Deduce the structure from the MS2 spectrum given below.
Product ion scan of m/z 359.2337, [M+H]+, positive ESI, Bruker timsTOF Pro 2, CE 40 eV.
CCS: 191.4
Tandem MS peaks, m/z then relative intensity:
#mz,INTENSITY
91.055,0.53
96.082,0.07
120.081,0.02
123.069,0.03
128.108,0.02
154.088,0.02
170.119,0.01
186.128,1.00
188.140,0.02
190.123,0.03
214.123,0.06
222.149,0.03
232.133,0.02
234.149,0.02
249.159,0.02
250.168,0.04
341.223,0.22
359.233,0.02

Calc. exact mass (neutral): 358.2256
Which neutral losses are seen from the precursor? H2O (water) to 341.223
Elemental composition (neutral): C21H30N2O3
functional_groups: amide; alcohol; tertiary amine; benzene ring; piperidine
Predicted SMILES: O=C(CC1(O)CCCN(Cc2ccccc2)C1)N1CC2(CCCOC2)C1
